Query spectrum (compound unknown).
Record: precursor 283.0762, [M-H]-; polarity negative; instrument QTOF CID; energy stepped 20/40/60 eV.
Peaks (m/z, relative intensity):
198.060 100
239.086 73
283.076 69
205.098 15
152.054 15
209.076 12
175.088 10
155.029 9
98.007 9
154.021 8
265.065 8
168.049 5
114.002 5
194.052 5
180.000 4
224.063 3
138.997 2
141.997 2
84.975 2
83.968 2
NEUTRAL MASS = 284.0831
PRECURSOR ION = C12H15N2O4S-
FRAGMENTS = 239.086 C11H15N2O2S-, 209.076 C10H13N2OS-, 155.029 C6H7N2OS-, 154.021 C6H6N2OS-, 98.007 C4H4NS-
NEUTRAL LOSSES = CO2 (carbon dioxide) to 239.086
FORMULA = C12H16N2O4S
RDBE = 6
GROUPS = carboxylic acid; amide; thiazole
SMILES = C(=O)(O)CN(C(=O)c1csc(C)n1)C1CCOCC1
